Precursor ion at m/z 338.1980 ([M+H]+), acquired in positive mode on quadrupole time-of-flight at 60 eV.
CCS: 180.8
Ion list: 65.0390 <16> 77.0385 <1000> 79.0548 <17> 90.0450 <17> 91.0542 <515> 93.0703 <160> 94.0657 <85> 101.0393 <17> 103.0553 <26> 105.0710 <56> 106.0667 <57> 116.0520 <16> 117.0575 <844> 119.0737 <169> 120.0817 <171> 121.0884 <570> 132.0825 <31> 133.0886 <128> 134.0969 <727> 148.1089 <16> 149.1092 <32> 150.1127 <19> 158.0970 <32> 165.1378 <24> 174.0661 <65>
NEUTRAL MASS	337.1903
PRECURSOR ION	C19H24N5O+
FRAGMENTS	134.0969 C9H12N+, 121.0884 C8H11N+, 117.0575 C8H7N+, 91.0542 C7H7+, 77.0385 C6H5+
FORMULA	C19H23N5O
SMILES	CN(Cc1cccc(N(C)C)c1)Cc1c(O)nnn1-c1ccccc1
